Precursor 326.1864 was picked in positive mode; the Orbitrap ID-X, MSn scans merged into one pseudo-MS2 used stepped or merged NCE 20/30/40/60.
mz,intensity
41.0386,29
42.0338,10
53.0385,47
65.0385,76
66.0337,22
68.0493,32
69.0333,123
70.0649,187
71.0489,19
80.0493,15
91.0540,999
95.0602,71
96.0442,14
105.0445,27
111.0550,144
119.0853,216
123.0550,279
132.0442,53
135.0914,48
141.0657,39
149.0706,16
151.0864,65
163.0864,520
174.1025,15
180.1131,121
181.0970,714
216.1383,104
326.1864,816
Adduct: [M+H]+
Neutral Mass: 325.1790
Candidate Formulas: C10H25FN7O2P (0.0 ppm), C19H23N3O2 (+0.3 ppm), C14H23F4N3O (+4.3 ppm); 13 CHNOPSFCl formulas within 5 ppm
Formula: C19H23N3O2
Fragments: 163.0864 C9H11N2O+, 123.0550 C6H7N2O+, 91.0540 C7H7+
Diagnostic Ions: 91.0540 = benzyl/tropylium
Groups: amide; benzene ring
Smiles: CCC(C(=O)N1CC(Cn2nc(C)ccc2=O)C1)c1ccccc1
